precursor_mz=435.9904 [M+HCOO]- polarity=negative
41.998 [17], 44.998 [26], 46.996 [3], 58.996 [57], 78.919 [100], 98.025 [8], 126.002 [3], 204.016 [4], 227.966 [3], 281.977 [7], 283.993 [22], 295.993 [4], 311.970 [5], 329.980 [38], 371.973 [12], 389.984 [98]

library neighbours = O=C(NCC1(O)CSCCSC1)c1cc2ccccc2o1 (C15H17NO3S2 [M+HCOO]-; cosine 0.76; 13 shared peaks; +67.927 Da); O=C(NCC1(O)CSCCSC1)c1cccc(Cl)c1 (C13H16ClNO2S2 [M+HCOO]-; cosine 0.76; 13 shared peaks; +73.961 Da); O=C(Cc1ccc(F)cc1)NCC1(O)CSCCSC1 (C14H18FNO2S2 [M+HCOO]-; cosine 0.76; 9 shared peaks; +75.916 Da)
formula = C14H18BrNO3S2
smiles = S1CCSCC(O)(CNC(=O)c2cc(OC)ccc2Br)C1
instrument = Orbitrap ID-X, MSn scans merged into one pseudo-MS2
collision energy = stepped or merged NCE 15/20/40/60
